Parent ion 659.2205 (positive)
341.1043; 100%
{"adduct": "[2M+Na]+", "formula": "C15H18N4O2S", "fragments": "341.1043 C15H18N4NaO2S+", "rdbe": "9", "instrument": "Bruker timsTOF Pro 2", "collision_energy": "20/40/60 eV combined", "ccs": "258.1"}
